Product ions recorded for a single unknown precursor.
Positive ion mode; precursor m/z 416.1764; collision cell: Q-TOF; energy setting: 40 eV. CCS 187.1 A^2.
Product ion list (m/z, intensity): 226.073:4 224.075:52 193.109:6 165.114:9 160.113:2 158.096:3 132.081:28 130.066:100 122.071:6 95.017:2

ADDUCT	[M+H]+
FORMULA	C20H25N5O3S
SMILES	CCS(=O)(=O)N1Cc2ccccc2CC1C(=O)N1CCN(c2ncccn2)CC1
NAME	2-(ethanesulfonyl)-3-[4-(pyrimidin-2-yl)piperazine-1-carbonyl]-1,2,3,4-tetrahydroisoquinoline
